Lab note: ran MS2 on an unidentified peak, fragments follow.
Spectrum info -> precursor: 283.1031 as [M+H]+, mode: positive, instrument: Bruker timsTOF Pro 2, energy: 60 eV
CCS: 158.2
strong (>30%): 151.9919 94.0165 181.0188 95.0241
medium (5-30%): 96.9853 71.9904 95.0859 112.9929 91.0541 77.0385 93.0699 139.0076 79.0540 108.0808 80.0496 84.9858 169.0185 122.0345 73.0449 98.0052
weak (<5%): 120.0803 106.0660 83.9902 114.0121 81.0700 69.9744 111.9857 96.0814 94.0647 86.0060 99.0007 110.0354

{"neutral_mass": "282.0951", "precursor_ion": "C12H16FN4OS+", "fragments": "151.9919 C5H2N3OS+, 139.0076 C4H3N4S+, 96.9853 C3HN2S+, 95.0859 C7H11+, 93.0699 C7H9+, 91.0541 C7H7+, 79.0540 C6H7+, 77.0385 C6H5+", "formula": "C12H15FN4OS", "rdbe": "7", "groups": "aniline nitrogen, piperidine", "smiles": "FCCC1CCCN(c2nnc(-c3ccon3)s2)C1"}
